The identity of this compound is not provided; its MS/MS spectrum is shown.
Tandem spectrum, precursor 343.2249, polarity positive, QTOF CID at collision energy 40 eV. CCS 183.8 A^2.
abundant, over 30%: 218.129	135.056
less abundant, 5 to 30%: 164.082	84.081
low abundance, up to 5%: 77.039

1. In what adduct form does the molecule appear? [M+H]+
2. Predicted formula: C18H26N6O
3. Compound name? 1-(1-tert-butyl-5-cyclopropyl-1H-pyrazole-3-carbonyl)-3-(1H-1,2,4-triazol-1-yl)piperidine
4. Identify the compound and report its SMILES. CC(C)(C)n1nc(C(=O)N2CCCC(n3cncn3)C2)cc1C1CC1
